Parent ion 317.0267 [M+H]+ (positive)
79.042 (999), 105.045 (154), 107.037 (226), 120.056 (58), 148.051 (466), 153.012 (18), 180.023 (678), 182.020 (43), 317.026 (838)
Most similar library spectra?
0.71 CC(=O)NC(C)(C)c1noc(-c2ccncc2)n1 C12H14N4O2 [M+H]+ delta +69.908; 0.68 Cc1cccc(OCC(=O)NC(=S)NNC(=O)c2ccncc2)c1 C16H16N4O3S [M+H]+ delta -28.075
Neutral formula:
C14H9ClN4OS
Formula, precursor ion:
C14H10ClN4OS+
Which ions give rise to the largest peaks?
105.045 C6H5N2+, 79.042 C5H5N+
2D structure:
O=C(Nc1nc(-c2cccc(Cl)c2)ns1)c1ccncc1
Compound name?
N-[3-(3-chlorophenyl)-1,2,4-thiadiazol-5-yl]pyridine-4-carboxamide
MS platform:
Bruker timsTOF Pro 2
Energy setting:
20/40/60 eV combined
CCS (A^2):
177.8
